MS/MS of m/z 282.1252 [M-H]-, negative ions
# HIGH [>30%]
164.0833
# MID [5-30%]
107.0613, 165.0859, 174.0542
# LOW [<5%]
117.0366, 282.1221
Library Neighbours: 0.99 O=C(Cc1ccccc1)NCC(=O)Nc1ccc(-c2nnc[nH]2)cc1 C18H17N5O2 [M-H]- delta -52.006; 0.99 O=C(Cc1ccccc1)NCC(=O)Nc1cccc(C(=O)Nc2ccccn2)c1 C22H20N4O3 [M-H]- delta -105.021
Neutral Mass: 283.1321
Formula: C16H17N3O2
Fragments: 174.0542 C10H8NO2-; 164.0833 C8H10N3O-; 107.0613 C6H7N2-
Rdbe: 10
Smiles: N(C(=O)CNC(=O)Cc1ccccc1)c1cc(C)ccn1
Instrument: Bruker timsTOF Pro 2
Collision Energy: 20 eV
Ccs: 174.3
